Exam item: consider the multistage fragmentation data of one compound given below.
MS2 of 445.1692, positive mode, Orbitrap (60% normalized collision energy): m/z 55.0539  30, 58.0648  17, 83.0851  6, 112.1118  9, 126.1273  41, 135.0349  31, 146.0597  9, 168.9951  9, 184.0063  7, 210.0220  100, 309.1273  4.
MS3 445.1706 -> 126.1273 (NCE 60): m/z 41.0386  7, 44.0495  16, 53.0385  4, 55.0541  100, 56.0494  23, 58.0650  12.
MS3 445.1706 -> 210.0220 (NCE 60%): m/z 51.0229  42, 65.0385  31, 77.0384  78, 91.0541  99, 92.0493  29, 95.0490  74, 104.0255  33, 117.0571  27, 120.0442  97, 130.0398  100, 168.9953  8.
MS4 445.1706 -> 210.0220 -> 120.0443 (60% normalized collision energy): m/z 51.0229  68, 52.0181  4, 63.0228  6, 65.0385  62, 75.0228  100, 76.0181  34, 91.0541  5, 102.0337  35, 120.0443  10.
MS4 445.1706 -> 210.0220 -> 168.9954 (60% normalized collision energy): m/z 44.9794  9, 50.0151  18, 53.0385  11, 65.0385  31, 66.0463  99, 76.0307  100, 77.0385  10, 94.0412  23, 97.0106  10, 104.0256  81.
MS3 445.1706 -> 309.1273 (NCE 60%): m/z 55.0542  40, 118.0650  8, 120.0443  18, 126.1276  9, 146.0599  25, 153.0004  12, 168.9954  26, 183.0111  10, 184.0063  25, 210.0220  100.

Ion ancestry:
C22H26FN4O3S+ -(C14H10FN3O3S)-> C8H16N+
- Ion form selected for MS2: [M+H]+
- From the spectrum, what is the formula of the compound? C22H25FN4O3S
- What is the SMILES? CC1CCCCN1CCNS(=O)(=O)c1ccccc1-c1nc(-c2ccc(F)cc2)no1
- So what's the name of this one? 2-[3-(4-FLUOROPHENYL)-1,2,4-OXADIAZOL-5-YL]-N-[2-(2-METHYLPIPERIDIN-1-YL)ETHYL]BENZENE-1-SULFONAMIDE
